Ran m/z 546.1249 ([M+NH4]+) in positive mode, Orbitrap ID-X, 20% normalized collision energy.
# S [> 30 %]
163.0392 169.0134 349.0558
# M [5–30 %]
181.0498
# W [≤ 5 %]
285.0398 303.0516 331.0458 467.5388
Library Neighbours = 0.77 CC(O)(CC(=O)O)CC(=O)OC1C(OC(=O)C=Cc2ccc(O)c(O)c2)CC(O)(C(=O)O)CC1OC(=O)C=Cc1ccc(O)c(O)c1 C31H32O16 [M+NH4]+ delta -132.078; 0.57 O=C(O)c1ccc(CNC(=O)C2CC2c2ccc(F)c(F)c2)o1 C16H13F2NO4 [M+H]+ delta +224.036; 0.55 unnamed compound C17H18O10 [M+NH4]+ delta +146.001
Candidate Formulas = C15H29O16PS (-0.6 ppm), C25H20O13 (+1.3 ppm), C22H25Cl2F3O7 (-3.5 ppm), C22H23F2N2O7PS (-4.0 ppm); 344 CHNOPSFCl formulas within 5 ppm
Formula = C25H20O13
Precursor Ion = C25H24NO13+
Diagnostic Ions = 163.0392 = caffeoyl acylium
Class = Tetracarboxylic acids and derivatives
Np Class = Shikimates and Phenylpropanoids / Phenylpropanoids (C6-C3) / Cinnamic acids and derivatives
Smiles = O=C(C=Cc1ccc(O)c(O)c1)OC1C=C(C(=O)O)OC(C(=O)O)C1OC(=O)C=Cc1ccc(O)c(O)c1
Name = (2S,3R,4R)-3,4-bis[[(E)-3-(3,4-dihydroxyphenyl)prop-2-enoyl]oxy]-3,4-dihydro-2H-pyran-2,6-dicarboxylic acid
